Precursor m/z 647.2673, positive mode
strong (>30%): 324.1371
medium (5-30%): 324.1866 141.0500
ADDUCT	[2M+H]+
FORMULA	C15H21N3O3S
PRECURSOR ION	C30H43N6O6S2+
FRAGMENTS	324.1371 C15H22N3O3S+
INSTRUMENT	Bruker timsTOF Pro 2
COLLISION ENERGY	40 eV
CCS	261.6
